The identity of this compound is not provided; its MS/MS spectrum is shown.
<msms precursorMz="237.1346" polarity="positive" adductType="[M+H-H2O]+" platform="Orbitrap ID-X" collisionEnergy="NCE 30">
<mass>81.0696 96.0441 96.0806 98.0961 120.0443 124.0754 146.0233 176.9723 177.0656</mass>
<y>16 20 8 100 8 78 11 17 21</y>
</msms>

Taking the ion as [M+H-H2O]+, the neutral mass is 237.1346 + 17.0033 = 254.1379 Da.
Tolerance 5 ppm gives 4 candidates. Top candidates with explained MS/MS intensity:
C11H18N4O3 0.0 ppm, 90%
C6H19ClN8O +3.4 ppm, 55%
C8H19FN4O4 -4.5 ppm, 45%
C6H19ClN8O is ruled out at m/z 124.0754, a fragment that C11H18N4O3 explains as C7H10NO+.
Going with C11H18N4O3 here - most fragments fit it, 0.0 ppm off, RDBE 5.
Proposed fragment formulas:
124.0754 C7H10NO+, loss of C4H7N3O
120.0443 C7H6NO+, loss of C4H11N3O
98.0961 C6H12N+, loss of C5H5N3O2
96.0806 C6H10N+, loss of C5H7N3O2
96.0441 C5H6NO+, loss of C6H11N3O
81.0696 C6H9+, loss of C5H8N4O2
Which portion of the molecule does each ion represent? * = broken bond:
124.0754 *C(=O)N1CCCC(*)(C)C1
98.0961 *N1CCCC(*)(C)C1
96.0806 *N1CCCC(*)(C)C1
96.0441 *N1CCCC(*)(O)C1
Assigned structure C1CCN(C(=O)NCc2noc(C)n2)CC1(C)O; molecular formula C11H18N4O3.
Note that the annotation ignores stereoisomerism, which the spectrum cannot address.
